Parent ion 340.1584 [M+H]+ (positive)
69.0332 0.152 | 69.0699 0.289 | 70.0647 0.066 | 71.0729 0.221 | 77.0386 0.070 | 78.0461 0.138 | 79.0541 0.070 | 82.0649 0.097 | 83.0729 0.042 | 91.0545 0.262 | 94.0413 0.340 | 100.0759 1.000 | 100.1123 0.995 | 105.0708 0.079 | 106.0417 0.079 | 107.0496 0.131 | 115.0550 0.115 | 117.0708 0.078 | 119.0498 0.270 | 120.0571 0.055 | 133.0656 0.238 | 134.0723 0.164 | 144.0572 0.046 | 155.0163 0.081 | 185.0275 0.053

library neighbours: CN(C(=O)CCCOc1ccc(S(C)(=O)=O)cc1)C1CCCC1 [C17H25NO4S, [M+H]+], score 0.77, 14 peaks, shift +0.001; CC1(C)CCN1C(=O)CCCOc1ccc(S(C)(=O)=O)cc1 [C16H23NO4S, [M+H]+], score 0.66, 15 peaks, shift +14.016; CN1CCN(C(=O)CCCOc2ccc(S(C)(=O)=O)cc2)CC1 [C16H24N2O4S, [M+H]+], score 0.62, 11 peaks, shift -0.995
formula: C17H25NO4S
smiles: c1cc(S(C)(=O)=O)ccc1OCCCC(=O)N(C)C(C)C1CC1
name: N-(1-cyclopropylethyl)-4-(4-methanesulfonylphenoxy)-N-methylbutanamide
instrument: Bruker timsTOF Pro 2
collision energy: 60 eV
ccs: 190.9
